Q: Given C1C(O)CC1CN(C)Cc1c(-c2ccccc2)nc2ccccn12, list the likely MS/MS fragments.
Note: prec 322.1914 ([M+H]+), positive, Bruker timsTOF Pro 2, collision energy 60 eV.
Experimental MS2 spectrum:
         ProductMz Relative intensity
           207.093                  8
           195.092                100
           194.084                  3
           168.081                  7
           167.074                  5
            91.055                  9
            78.035                  4
CCS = 178.2
